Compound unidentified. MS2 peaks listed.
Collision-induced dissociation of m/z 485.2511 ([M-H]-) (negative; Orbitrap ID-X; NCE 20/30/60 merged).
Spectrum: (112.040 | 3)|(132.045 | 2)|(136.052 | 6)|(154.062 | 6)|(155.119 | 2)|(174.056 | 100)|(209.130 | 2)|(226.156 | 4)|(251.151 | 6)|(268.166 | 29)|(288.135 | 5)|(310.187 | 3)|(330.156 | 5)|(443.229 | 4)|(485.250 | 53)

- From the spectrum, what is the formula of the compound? C24H34N6O5
- Title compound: Ac-Leu-Arg-AMC
- Propose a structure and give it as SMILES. CC(=O)NC(CC(C)C)C(=O)NC(CCCN=C(N)N)C(=O)Nc1ccc2c(C)cc(=O)oc2c1
